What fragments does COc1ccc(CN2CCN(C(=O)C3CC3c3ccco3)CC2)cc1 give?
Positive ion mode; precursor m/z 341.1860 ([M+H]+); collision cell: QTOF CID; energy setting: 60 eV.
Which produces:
Peak m/z;I(rel)
77.0390;16
78.0467;12
91.0547;15
106.0419;5
121.0652;100
